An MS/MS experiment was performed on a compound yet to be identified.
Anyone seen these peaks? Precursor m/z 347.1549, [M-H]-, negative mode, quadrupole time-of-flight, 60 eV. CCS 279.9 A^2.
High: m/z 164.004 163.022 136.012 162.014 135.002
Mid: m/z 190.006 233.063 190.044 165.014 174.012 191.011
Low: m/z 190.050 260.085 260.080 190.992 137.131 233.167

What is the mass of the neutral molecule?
348.1620
Ion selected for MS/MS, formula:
C17H23N4O2S-
Peak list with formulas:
190.044 C9H8N3S-; 190.006 C8H4N3OS-; 162.014 C7H4N3S-
m/z 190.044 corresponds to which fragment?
C9H8N3S-
Neutral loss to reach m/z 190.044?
C8H15NO2
Formula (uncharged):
C17H24N4O2S
Ring/double-bond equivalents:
8
Functional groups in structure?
amide; primary amine; benzene ring; thiazole
Report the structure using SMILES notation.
CCCC(=O)Nc1nc2ccc(NC(=O)C(C)(N)CCC)cc2s1
